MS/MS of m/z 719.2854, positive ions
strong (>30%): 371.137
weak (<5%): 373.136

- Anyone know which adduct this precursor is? [2M+Na]+
- State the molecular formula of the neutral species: C21H20N2O3
- Equivalents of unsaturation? 13
- MS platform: Bruker timsTOF Pro 2
- CE: 40 eV
- CCS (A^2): 282.3
